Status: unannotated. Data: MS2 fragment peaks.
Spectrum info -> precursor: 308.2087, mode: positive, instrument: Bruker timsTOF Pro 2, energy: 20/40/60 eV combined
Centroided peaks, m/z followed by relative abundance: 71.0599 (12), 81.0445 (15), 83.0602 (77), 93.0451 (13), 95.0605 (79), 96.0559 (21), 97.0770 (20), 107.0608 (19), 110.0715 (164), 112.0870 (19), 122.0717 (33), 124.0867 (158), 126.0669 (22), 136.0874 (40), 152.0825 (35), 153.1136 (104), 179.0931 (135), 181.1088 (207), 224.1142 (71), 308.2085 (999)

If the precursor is [M+H]+, then M = 308.2087 - 1.0073 = 307.2014 Da.
Only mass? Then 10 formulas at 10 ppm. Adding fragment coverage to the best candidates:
C15H25N5O2 +1.9 ppm, 100%
C13H30N3O3P -3.4 ppm, 52%
C10H26ClN9 +4.7 ppm, 46%
C10H23F2N9 -9.8 ppm, 54%
C13H24F3N5 +9.9 ppm, 92%
Result: C15H25N5O2 explains the most MS/MS signal at +1.9 ppm, RDBE 6.
Proposed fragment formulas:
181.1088 C8H13N4O+, loss of C7H13NO
179.0931 C8H11N4O+, loss of C7H15NO
153.1136 C7H13N4+, loss of C8H13NO2
124.0867 C6H10N3+, loss of C9H16N2O2
110.0715 C5H8N3+, loss of C10H18N2O2
Fragment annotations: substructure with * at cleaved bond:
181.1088 *N1CCN(c2cnn(C)c2)C(=O)C1
179.0931 *N1CCN(c2cnn(C)c2)C(=O)C1
124.0867 *CCN(*)c1cnn(C)c1
110.0715 *CN(*)c1cnn(C)c1
Identity: N-(3,3-dimethylbutan-2-yl)-4-(1-methyl-1H-pyrazol-4-yl)-3-oxopiperazine-1-carboxamide, C15H25N5O2, structure CC(NC(=O)N1CCN(c2cnn(C)c2)C(=O)C1)C(C)(C)C.
